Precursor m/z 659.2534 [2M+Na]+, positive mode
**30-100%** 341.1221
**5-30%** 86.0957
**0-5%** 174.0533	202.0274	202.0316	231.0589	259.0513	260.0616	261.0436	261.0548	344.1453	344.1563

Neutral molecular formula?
C15H18N4O4
State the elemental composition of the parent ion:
C30H36N8NaO8+
Resolved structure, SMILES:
Cc1cc(C(=O)N2CCOC(C)C2c2nc(C3CC3)no2)on1
MS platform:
Bruker timsTOF Pro 2
Which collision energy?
40 eV
Collision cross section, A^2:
249.3
